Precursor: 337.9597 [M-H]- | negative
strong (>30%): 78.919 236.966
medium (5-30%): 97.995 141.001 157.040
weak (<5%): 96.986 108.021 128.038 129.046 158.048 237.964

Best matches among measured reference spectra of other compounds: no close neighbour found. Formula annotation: C12H10BrN3O2S. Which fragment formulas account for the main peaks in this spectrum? 97.995 C3H2N2S-; 78.919 Br-. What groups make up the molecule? amide; benzene ring; thiazole; aryl bromide. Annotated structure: Cc1cc(Br)cc(C(=O)Nc2ncc(C(N)=O)s2)c1. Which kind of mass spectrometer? Bruker timsTOF Pro 2. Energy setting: 60 eV. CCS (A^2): 169.8.
